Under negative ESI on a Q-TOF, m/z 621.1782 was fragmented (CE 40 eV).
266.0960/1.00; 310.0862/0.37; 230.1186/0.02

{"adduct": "[2M-H]-", "formula": "C15H18ClNO4", "fragments": "310.0862 C15H17ClNO4-, 266.0960 C14H17ClNO2-", "smiles": "N(C(=O)CCC1CCC(C)O1)c1ccc(Cl)c(C(=O)O)c1", "name": "2-chloro-5-[3-(5-methyloxolan-2-yl)propanamido]benzoic acid"}
